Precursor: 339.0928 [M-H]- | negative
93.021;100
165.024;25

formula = C17H16N4O2S
fragments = 165.024 C6H5N4S-
smiles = Cc1nc(-c2nnc[nH]2)sc1C(=O)OC1(Cc2ccccc2)CC1
instrument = Bruker timsTOF Pro 2
collision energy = 60 eV
ccs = 189.0
